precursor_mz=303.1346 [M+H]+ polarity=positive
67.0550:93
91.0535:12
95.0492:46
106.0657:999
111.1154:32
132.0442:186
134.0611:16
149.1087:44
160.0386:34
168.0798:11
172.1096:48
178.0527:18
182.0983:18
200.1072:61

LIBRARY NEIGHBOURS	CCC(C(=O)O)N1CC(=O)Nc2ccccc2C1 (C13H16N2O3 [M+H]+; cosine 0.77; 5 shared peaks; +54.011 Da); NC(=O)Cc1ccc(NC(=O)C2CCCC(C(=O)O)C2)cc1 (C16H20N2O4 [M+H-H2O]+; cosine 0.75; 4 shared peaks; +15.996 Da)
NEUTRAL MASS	302.1267
FORMULA	C16H18N2O4
GROUPS	carboxylic acid; amide; benzene ring
SMILES	N(C(=O)C1CC=CC1)c1ccc(CC(=O)NCC(=O)O)cc1
NAME	2-{2-[4-(cyclopent-3-ene-1-amido)phenyl]acetamido}acetic acid
INSTRUMENT	Bruker timsTOF Pro 2
COLLISION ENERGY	40 eV
CCS	180.3
